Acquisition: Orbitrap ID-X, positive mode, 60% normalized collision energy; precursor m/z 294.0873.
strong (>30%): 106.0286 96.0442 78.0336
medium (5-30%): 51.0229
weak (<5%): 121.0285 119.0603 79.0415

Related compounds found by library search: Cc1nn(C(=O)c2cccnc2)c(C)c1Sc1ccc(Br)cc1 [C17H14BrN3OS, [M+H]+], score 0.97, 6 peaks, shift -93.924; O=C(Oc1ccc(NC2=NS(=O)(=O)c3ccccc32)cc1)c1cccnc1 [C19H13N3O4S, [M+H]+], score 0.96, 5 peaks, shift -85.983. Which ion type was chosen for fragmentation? [M+H]+. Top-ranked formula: C16H11N3O3. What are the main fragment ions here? 106.0286 C6H4NO+; 79.0415 C5H5N+; 78.0336 C5H4N+. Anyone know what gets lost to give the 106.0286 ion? C10H8N2O2. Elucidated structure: O=C(NN=Cc1coc2ccccc2c1=O)c1cccnc1. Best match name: STAT5 Inhibitor.
